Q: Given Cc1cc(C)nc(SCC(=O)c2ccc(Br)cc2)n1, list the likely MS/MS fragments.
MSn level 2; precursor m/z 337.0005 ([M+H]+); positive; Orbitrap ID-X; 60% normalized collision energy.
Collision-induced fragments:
intense (30-100%):
182.9439
moderate (5-30%):
82.0647 94.0409 108.0678 118.0409 140.0399 153.0477 154.0554 168.9645 172.9595
faint (0-5%):
94.0647 109.0756 125.0705 239.0638 240.0714 318.9900
